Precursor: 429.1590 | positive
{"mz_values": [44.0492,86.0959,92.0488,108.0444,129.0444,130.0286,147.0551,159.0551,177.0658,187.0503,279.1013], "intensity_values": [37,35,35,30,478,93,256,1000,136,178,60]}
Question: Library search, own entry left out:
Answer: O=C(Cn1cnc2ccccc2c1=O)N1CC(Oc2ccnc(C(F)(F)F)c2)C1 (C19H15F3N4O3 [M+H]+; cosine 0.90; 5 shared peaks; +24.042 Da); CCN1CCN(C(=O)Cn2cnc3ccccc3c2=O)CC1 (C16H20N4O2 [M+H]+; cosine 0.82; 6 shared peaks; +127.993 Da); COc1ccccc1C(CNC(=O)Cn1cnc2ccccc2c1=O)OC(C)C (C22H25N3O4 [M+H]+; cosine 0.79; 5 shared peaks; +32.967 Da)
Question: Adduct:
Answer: [M+H]+
Question: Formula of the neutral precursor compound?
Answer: C21H24N4O4S
Question: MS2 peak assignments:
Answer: 187.0503 C10H7N2O2+, 159.0551 C9H7N2O+, 147.0551 C8H7N2O+, 130.0286 C8H4NO+, 129.0444 C8H5N2+, 92.0488 C6H6N+, 86.0959 C5H12N+, 44.0492 C2H6N+
Question: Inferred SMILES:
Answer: CCCCN(C)S(=O)(=O)c1ccc(NC(=O)Cn2cnc3ccccc3c2=O)cc1
Question: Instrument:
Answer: Orbitrap ID-X
Question: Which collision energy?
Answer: NCE 60
